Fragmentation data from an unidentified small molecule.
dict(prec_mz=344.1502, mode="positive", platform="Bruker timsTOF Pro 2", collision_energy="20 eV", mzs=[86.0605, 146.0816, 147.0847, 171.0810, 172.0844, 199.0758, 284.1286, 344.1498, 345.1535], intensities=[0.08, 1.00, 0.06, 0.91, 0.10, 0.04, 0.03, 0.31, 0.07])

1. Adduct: [M+H]+
2. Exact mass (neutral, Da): 343.1420
3. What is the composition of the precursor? C19H22NO5+
4. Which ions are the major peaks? 199.0758 C13H11O2+; 171.0810 C12H11O+; 146.0816 C6H12NO3+; 86.0605 C4H8NO+
5. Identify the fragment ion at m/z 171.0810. C12H11O+
6. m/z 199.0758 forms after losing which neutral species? C6H11NO3
7. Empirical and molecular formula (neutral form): C19H21NO5
8. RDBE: 10
9. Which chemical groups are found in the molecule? ester, amide, methoxy, benzene ring, morpholine
10. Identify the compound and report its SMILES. C(C(=O)N1CCOC(C(=O)OC)C1)c1cccc2ccc(OC)cc12
